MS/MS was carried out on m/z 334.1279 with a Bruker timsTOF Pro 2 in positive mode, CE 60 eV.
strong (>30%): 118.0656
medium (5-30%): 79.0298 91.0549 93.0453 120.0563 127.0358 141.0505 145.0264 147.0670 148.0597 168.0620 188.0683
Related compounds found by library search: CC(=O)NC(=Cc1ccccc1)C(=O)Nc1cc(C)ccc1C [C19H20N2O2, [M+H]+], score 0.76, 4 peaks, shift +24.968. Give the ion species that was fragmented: [M+H]+. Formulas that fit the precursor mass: C16H14F3N5 (+1.5 ppm), C15H18F3NO4 (+5.5 ppm), C9H24ClN5O4S (-9.4 ppm); 60 CHNOPSFCl formulas within 10 ppm. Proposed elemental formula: C16H14F3N5. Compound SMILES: N#Cc1nccnc1N1CCN(c2ccc(C(F)(F)F)cc2)CC1.
